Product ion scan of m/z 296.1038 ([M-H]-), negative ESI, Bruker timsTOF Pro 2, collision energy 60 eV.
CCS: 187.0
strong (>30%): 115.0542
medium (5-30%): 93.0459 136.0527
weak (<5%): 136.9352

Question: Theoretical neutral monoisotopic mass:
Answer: 297.1113
Question: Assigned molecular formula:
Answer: C16H15N3O3
Question: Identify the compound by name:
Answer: 3-(5-methylpyrazine-2-amido)-2,3-dihydro-1H-indene-1-carboxylic acid
Question: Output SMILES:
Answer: Cc1cnc(C(=O)NC2CC(C(=O)O)c3ccccc32)cn1
